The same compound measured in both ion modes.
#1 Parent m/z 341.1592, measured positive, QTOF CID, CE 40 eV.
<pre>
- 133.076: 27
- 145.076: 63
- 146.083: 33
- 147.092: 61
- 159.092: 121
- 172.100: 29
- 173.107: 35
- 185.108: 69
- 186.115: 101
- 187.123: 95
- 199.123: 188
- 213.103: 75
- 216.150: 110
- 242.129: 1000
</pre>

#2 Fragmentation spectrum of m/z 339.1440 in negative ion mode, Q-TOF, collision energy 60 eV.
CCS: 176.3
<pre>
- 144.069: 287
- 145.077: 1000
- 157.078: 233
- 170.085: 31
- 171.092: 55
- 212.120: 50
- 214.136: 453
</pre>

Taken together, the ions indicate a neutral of 340.1519 from 341.1592 as [M+H]+, 340.1513 from 339.1440 as [M-H]-.
1. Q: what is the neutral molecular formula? C16H19F3N4O
2. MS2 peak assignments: from the [M+H]+ precursor, 242.129 C14H16N3O+, 199.123 C13H15N2+, 187.123 C12H15N2+, 186.115 C12H14N2+, 159.092 C10H11N2+
3. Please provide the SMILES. Cc1ccc2[nH]c(C3CCCN(C(=O)NCC(F)(F)F)C3)nc2c1
4. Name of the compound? 3-(5-methyl-1H-1,3-benzodiazol-2-yl)-N-(2,2,2-trifluoroethyl)piperidine-1-carboxamide
